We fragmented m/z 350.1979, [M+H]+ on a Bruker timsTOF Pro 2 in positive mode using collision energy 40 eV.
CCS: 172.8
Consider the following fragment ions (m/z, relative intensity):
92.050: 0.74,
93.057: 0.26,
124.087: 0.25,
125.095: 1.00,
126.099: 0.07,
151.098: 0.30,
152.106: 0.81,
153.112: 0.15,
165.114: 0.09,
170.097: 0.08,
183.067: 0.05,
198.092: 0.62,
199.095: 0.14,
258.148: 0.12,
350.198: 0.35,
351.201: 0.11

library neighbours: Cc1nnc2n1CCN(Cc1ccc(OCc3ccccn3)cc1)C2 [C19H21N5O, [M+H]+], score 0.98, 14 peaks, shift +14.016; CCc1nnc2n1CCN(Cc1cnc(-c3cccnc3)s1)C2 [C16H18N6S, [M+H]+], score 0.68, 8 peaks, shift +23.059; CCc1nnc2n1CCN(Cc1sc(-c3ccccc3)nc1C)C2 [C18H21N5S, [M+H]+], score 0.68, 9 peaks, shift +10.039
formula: C20H23N5O
precursor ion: C20H24N5O+
smiles: CCc1nnc2n1CCN(Cc1ccc(OCc3ccccn3)cc1)C2
name: 2-{[4-({3-ethyl-5H,6H,7H,8H-[1,2,4]triazolo[4,3-a]pyrazin-7-yl}methyl)phenoxy]methyl}pyridine
